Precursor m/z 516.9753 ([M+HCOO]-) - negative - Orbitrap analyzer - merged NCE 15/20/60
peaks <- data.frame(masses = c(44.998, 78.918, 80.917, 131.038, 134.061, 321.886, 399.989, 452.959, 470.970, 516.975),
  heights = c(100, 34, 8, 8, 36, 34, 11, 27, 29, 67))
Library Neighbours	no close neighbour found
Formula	C21H18Br2N2O
Rdbe	13
Name	P7C3
Smiles	OC(CNc1ccccc1)Cn1c2ccc(Br)cc2c2cc(Br)ccc21
